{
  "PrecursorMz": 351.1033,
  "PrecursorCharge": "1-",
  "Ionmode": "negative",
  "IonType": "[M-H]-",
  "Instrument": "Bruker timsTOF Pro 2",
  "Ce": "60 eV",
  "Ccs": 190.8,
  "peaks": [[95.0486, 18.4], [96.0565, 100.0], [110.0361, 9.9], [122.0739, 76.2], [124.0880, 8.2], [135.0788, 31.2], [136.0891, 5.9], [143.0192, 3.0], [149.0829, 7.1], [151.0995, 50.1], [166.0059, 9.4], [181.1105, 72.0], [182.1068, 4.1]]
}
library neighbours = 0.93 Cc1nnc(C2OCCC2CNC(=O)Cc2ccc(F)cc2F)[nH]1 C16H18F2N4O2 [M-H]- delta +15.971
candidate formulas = C17H16N6OS (-0.2 ppm), C16H18ClFN4O2 (+1.0 ppm), C10H22F2N2O7S (-2.8 ppm), C11H20F4N2O4S (+7.3 ppm), C14H20N6OS2 (-9.7 ppm); 101 CHNOPSFCl formulas within 10 ppm
formula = C16H18ClFN4O2
groups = amide, benzene ring, aryl fluoride, aryl chloride
smiles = Cc1nnc(C2OCCC2CNC(=O)Cc2cccc(Cl)c2F)[nH]1
